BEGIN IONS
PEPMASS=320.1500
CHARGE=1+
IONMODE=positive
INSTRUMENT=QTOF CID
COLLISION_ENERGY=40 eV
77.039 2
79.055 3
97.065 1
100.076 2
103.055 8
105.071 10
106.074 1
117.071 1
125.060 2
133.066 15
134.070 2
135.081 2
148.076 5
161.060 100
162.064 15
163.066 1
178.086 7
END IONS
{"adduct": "[M+H]+", "formula": "C17H21NO5", "groups": "carboxylic acid, amide, benzene ring", "smiles": "c12cc(C(=O)NC3(CC(=O)O)CCOCC3)ccc1COCC2"}
